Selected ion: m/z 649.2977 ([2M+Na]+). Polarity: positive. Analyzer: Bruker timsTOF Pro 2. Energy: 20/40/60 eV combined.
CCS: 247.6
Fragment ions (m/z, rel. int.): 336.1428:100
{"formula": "C16H19N5O2"}
